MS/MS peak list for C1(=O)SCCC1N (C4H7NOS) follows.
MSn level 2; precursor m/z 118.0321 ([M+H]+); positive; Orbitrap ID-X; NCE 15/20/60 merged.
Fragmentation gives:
| m/z | rel. int. | ion |
|---|---|---|
| 44.049 | 9 | C2H6N+ |
| 44.979 | 20 | CHS+ |
| 46.995 | 27 | CH3S+ |
| 54.034 | 2 | C3H4N+ |
| 56.049 | 35 | C3H6N+ |
| 71.990 | 3 | C2H2NS+ |
| 73.010 | 5 | C3H5S+ |
| 90.037 | 100 | C3H8NS+ |
| 100.021 | 8 | C4H6NS+ |
| 101.005 | 3 | C4H5OS+ |
| 118.032 | 16 | C4H8NOS+ |
